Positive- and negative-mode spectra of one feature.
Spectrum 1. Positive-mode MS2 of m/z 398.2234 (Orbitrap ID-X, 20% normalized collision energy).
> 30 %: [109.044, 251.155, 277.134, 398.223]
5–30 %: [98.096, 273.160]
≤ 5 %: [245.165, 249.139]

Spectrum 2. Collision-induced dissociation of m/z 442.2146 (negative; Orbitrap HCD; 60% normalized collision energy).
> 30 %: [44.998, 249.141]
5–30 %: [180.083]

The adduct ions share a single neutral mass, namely 397.2161 from 398.2234 as [M+H]+, 397.2164 from 442.2146 as [M+HCOO]-.
- Based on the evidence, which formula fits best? C23H28FN3O2
- Peak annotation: from the [M+H]+ precursor, 277.134 C15H18FN2O2+; 273.160 C16H21N2O2+; 251.155 C14H20FN2O+; 109.044 C7H6F+; 98.096 C6H12N+
- Give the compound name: N3-[(4-FLUOROPHENYL)METHYL]-3-METHYL-N1-(2-PHENYLETHYL)PIPERIDINE-1,3-DICARBOXAMIDE
- Canonical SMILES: CC1(C(=O)NCc2ccc(F)cc2)CCCN(C(=O)NCCc2ccccc2)C1
